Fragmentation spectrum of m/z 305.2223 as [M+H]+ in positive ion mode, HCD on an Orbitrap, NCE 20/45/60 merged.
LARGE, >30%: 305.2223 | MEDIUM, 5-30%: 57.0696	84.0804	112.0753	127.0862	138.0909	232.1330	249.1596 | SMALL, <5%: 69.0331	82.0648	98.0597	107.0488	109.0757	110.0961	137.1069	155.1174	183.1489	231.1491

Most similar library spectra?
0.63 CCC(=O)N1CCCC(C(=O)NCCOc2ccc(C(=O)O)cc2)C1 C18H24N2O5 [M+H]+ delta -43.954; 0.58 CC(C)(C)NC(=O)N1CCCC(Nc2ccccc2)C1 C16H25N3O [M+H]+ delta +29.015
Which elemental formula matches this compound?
C18H28N2O2
What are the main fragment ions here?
249.1596 C14H21N2O2+; 232.1330 C14H18NO2+; 138.0909 C8H12NO+; 127.0862 C6H11N2O+; 112.0753 C6H10NO+; 107.0488 C7H7O+; 84.0804 C5H10N+; 57.0696 C4H9+
Notable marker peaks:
57.0696 = butyl cation
Top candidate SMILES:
CC(C)(C)NC(=O)C1CCN(CCCOc2ccccc2)C1
